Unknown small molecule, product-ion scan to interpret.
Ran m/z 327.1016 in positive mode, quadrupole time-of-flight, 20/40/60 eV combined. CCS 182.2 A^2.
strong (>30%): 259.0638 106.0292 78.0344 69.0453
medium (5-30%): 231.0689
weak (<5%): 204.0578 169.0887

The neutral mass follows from [M+H]+ as 327.1016 - 1.0073 = 326.0943 Da.
Even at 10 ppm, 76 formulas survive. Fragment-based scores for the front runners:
C12H12F2N6O3 +1.3 ppm, 100%
C9H17Cl2FN8 +1.8 ppm, 100%
C15H14N6OS -2.0 ppm, 100%
C14H18N2O5S +2.1 ppm, 100%
C17H15ClN4O +2.7 ppm, 100%
C17H15ClN4O and C12H12F2N6O3 explain the fragments about equally well. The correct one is C17H15ClN4O (+2.7 ppm, RDBE 12).
Going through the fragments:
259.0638 C14H12ClN2O+, loss of C3H4N2
231.0689 C13H12ClN2+, loss of C4H4N2O
106.0292 C6H4NO+, loss of C11H12ClN3
78.0344 C5H4N+, loss of C12H12ClN3O
69.0453 C3H5N2+, loss of C14H11ClN2O
Correct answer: O=C(NCC(c1ccc(Cl)cc1)n1ccnc1)c1ccncc1 with formula C17H15ClN4O
